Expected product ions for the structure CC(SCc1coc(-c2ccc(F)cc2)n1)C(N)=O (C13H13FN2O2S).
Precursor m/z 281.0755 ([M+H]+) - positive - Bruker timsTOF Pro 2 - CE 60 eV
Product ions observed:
74.0151 41 C6H2+
75.0228 161 C6H3+
95.0295 104 C6H4F+
101.0390 999
121.0453 818
129.0452 66
148.0563 45 C9H7FN+
CCS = 158.4
